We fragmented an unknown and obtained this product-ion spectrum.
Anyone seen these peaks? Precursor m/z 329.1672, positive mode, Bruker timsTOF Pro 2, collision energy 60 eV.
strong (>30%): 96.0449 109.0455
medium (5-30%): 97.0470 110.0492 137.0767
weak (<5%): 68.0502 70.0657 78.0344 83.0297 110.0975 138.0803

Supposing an [M+H]+ ion, M works out to 329.1672 - 1.0073 = 328.1599 Da.
Of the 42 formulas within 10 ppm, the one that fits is C19H21FN2O2 (+3.7 ppm, RDBE 10).
Identify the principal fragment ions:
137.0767 C9H10F+, loss of C10H12N2O2
110.0975 C7H12N+, loss of C12H10FNO2
109.0455 C7H6F+, loss of C12H16N2O2; fluorobenzyl
96.0449 C5H6NO+, loss of C14H16FNO
With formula C19H21FN2O2, the structure that explains the spectrum is C(=O)(N1CCC(Oc2cccnc2)C1)C(C)(C)c1ccc(F)cc1.
